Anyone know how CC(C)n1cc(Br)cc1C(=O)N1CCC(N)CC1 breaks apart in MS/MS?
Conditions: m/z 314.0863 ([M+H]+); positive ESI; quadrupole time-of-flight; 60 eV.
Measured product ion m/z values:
tall (over 30%)	143.9450 [C4H3BrN+] 171.9399 [C5H3BrNO+]
medium (5 to 30%)	92.9337 116.9338
Ion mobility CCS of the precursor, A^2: 167.8
